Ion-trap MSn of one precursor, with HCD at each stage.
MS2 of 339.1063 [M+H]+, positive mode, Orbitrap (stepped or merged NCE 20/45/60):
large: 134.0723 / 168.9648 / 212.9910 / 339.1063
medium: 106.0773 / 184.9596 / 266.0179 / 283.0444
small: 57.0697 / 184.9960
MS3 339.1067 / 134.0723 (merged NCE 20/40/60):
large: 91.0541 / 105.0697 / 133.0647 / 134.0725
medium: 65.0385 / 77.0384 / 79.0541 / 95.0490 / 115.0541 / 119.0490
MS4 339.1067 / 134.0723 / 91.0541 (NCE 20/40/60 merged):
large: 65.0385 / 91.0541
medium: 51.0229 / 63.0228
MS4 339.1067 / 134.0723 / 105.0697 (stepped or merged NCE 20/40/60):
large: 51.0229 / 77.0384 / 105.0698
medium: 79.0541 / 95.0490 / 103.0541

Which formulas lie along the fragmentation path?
C16H24BrN2O+, minus C7H14BrN2 gives C9H10O+, minus C2H3O gives C7H7+
C16H24BrN2O+, minus C7H14BrN2 gives C9H10O+, minus CHO gives C8H9+
formula	C16H23BrN2O
smiles	CCOc1ccc(Br)cc1CNC1CN2CCC1CC2
